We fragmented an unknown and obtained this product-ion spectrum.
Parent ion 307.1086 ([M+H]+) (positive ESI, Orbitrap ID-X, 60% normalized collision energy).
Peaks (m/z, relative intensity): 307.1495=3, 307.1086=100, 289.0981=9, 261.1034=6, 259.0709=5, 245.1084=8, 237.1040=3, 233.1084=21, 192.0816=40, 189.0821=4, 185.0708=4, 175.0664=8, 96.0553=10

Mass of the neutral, [M+H]+ basis: 307.1086 - 1.0073 = 306.1013 Da
The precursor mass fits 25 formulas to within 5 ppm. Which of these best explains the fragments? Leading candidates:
C13H17F3N2OS -0.1 ppm, 46%
C15H15FN2O4 -0.9 ppm, 89%
C7H17ClF2N6O3 -1.8 ppm, 44%
C8H12F2N8O3 +4.2 ppm, 73%
Result: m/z 245.1084 explained (C14H14FN2O+, C15H15FN2O4); not explained (C8H12F2N8O3).
C15H15FN2O4 explains the most fragment signal, so it is taken as the formula (-0.9 ppm, 9 rings plus double bonds).
My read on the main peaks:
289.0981 C15H14FN2O3+, loss of water (H2O)
261.1034 C14H14FN2O2+, loss of formic acid (or H2O + CO) (CH2O2)
245.1084 C14H14FN2O+, loss of CH2O3
233.1084 C13H14FN2O+, loss of C2H2O3
175.0664 C10H8FN2+, loss of C5H8O4
Explained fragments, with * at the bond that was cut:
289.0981 *C(=O)c1cn(C)c2cc(N3CCOCC3)c(F)cc2c1=O
261.1034 *c1cn(C)c2cc(N3CCOCC3)c(F)cc2c1=O
Note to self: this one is Cn1cc(C(=O)O)c(=O)c2cc(F)c(N3CCOCC3)cc21, C15H15FN2O4.
